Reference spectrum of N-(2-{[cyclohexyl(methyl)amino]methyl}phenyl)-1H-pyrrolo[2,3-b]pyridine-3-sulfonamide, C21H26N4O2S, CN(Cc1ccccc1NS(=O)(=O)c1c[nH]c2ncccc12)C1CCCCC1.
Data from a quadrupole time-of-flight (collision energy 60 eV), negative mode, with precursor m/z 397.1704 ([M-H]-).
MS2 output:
strong (>30%): 116.038 117.045
medium (5-30%): 218.072 115.030 132.033
weak (<5%): 179.999
Collision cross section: 188.5
